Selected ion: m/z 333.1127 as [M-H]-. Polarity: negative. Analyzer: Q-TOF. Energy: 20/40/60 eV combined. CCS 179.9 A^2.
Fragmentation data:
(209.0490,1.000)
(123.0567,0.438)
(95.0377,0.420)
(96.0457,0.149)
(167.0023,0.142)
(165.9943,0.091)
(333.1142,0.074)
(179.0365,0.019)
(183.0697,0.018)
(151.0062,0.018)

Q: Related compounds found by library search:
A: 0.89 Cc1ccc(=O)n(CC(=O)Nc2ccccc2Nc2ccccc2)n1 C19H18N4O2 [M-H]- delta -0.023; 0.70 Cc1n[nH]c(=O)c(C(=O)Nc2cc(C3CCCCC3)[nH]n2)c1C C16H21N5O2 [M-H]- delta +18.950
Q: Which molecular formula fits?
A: C16H19ClN4O2
Q: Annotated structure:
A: c1c(Cl)ccc(NCCC)c1NC(=O)Cn1nc(C)ccc1=O
